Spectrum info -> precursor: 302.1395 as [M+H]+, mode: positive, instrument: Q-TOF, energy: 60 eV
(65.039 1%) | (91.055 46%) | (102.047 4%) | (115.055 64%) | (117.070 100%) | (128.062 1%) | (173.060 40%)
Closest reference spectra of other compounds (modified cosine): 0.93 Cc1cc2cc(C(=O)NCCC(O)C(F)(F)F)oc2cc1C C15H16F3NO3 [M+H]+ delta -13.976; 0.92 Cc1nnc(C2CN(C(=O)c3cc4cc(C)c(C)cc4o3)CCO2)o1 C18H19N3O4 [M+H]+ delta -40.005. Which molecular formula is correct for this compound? C17H19NO4. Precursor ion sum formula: C17H20NO4+. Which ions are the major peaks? 173.060 C11H9O2+, 117.070 C9H9+, 115.055 C9H7+, 102.047 C8H6+. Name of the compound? 1-(5,6-dimethyl-1-benzofuran-2-carbonyl)piperidine-3-carboxylic acid. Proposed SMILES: Cc1cc2cc(C(=O)N3CCCC(C(=O)O)C3)oc2cc1C.
